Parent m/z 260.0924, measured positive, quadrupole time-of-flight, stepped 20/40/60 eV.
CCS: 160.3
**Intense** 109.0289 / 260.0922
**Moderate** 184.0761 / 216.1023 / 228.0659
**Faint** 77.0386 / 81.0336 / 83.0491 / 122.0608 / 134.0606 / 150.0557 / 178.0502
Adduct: [M+H]+
Precursor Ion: C14H14NO4+
Formula: C14H13NO4
Smiles: COC(=O)c1ccc(NC(=O)c2occc2C)cc1
